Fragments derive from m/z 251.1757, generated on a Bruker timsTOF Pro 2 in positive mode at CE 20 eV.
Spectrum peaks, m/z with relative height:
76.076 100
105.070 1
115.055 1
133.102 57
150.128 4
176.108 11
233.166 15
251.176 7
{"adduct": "[M+H]+", "formula": "C14H22N2O2", "name": "1-[2-(2,4-dimethylphenyl)ethyl]-3-[(2R)-2-hydroxypropyl]urea", "smiles": "Cc1ccc(CCNC(=O)NCC(C)O)c(C)c1"}
